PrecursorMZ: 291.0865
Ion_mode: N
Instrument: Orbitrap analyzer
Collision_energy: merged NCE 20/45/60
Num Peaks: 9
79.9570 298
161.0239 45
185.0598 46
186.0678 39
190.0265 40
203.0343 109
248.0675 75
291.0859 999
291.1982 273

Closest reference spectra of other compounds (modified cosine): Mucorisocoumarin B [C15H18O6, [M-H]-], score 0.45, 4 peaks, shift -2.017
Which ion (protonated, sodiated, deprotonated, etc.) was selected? [M-H]-
Molecular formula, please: C15H16O6
Can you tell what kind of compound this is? Organoheterocyclic compounds > Benzopyrans > 2-benzopyrans
Biosynthetic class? Shikimates and Phenylpropanoids / Coumarins / Isocoumarins
Name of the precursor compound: Altenuene
Which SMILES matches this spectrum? COc1cc(O)c2c(c1)C1=CC(O)C(O)CC1(C)OC2=O
